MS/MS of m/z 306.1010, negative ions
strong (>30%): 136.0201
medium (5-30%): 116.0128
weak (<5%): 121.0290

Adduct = [M+HCOO]-
Candidate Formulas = C12H12FN5O (+0.8 ppm), C8H17F2NO6 (+1.5 ppm), C14H16ClN3 (-1.8 ppm), C7H15N7O2S (+7.7 ppm), C7H18F2N3O3P (-9.9 ppm); 18 CHNOPSFCl formulas within 10 ppm
Formula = C12H12FN5O
Name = 2-fluoro-4-[(1-propyl-1H-1,2,3,4-tetrazol-5-yl)methoxy]benzonitrile
Smiles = CCCn1nnnc1COc1ccc(C#N)c(F)c1
Instrument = Bruker timsTOF Pro 2
Collision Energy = 40 eV
Ccs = 167.0
